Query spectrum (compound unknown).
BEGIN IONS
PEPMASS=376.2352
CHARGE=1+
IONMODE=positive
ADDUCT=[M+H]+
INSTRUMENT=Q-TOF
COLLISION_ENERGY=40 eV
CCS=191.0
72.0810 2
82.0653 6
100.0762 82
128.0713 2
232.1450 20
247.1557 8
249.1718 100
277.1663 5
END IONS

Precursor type [M+H]+; M(neutral) = 376.2352 - 1.0073 = 375.2279 Da.
Q: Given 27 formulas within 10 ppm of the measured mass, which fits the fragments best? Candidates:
C19H29N5O3 +2.4 ppm, 100%
C17H26FN9 -4.3 ppm, 97%
C16H31ClFN7 -9.1 ppm, 97%
C17H26FN9 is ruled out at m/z 277.1663, a fragment that C19H29N5O3 explains as C14H21N4O2+.
Formula C19H29N5O3 matches the most product ion signal (+2.4 ppm, 8 rings plus double bonds).
What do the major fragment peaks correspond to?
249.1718 C13H21N4O+, loss of C6H9NO2
247.1557 C13H19N4O+, loss of C6H11NO2
232.1450 C13H18N3O+, loss of C6H12N2O2
100.0762 C5H10NO+, loss of C14H20N4O2
82.0653 C5H8N+, loss of C14H22N4O3
Each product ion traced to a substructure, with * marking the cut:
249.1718 *N1CCC(c2nccc(N3CCOCC3)n2)CC1
247.1557 *N1CCC(c2nccc(N3CCOCC3)n2)CC1
232.1450 *CCC(CC*)c1nccc(N2CCOCC2)n1
100.0762 *C1NCCOC1C
It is (2R,3S)-2-methyl-3-{4-[4-(morpholin-4-yl)pyrimidin-2-yl]piperidine-1-carbonyl}morpholine, C19H29N5O3; SMILES string CC1OCCNC1C(=O)N1CCC(c2nccc(N3CCOCC3)n2)CC1.
